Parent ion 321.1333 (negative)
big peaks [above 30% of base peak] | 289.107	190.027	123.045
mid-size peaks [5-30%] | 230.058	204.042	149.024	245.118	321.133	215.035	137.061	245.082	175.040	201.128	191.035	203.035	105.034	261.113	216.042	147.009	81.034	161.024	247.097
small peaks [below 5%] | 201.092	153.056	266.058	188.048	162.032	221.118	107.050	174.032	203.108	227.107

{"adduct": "[M-H]-", "candidate_formulas": "C11H23N4O5P (-0.1 ppm), C12H22F4O5 (+0.7 ppm), C17H22O6 (-3.3 ppm), C13H18F4N4O (-3.4 ppm), C13H23F5OS (+5.0 ppm); 18 CHNOPSFCl formulas within 5 ppm", "formula": "C17H22O6", "neutral_losses": "CH4O (methanol) to 289.107", "np_class": "Polyketides; Macrolides", "groups": "lactone; ketone; phenol; methoxy; benzene ring", "smiles": "COC1CCCC(C)OC(=O)Cc2cc(O)cc(O)c2C(=O)C1", "name": "11-beta-methoxycurvularin", "reported_from": "Aspergillus terreus", "instrument": "Orbitrap ID-X", "collision_energy": "NCE 45"}
